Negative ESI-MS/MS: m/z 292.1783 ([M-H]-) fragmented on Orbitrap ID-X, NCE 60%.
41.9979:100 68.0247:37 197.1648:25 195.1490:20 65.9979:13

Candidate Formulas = C14H23N5O2 (+1.4 ppm), C11H24FN5O3 (-2.5 ppm), C12H28N3O3P (-4.3 ppm), C9H24ClN9 (+4.3 ppm); 6 CHNOPSFCl formulas within 5 ppm
Formula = C14H23N5O2
Precursor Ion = C14H22N5O2-
Diagnostic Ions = 41.9979 = cyanate
Smiles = CC(C)C(C)NC(=O)C1CCN(C(=O)c2cn[nH]n2)CC1
